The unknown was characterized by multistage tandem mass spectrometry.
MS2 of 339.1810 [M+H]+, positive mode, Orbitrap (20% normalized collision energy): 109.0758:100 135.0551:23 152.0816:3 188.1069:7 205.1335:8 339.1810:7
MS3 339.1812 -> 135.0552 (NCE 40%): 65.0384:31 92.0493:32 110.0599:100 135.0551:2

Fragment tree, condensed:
C19H23N4O2+ -(C12H16N2O)-> C7H7N2O+
Empirical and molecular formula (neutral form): C19H22N4O2
Report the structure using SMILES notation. Cc1ccc(N2CC(NC(=O)NCc3ccccn3)CC2=O)cc1C
